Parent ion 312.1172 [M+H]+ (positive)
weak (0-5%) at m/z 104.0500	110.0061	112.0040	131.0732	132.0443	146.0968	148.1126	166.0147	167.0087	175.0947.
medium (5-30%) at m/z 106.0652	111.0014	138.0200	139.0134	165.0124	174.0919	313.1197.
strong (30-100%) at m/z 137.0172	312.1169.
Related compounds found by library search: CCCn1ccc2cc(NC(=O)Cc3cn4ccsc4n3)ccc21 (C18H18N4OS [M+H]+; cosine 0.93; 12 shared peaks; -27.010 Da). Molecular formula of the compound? C17H17N3OS. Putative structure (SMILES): CC1CCc2ccccc2N1C(=O)Cc1cn2ccsc2n1. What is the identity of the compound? 2-{imidazo[2,1-b][1,3]thiazol-6-yl}-1-(2-methyl-1,2,3,4-tetrahydroquinolin-1-yl)ethan-1-one. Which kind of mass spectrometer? Bruker timsTOF Pro 2. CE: 20/40/60 eV combined. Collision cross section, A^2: 175.0.
